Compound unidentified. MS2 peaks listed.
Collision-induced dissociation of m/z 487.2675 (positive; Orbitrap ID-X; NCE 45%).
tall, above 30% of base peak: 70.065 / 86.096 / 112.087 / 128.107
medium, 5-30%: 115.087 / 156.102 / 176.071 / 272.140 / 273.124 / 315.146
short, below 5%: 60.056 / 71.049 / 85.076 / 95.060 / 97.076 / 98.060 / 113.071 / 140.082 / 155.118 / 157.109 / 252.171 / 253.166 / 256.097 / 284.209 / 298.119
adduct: [M+H]+
formula: C24H34N6O5
smiles: CC(=O)NC(CC(C)C)C(=O)NC(CCCN=C(N)N)C(=O)Nc1ccc2c(C)cc(=O)oc2c1
name: Ac-Leu-Arg-AMC
